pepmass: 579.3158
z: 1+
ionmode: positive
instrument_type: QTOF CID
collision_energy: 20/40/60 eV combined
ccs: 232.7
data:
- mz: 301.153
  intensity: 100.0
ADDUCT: [2M+Na]+
NEUTRAL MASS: 278.1630
FORMULA: C15H22N2O3
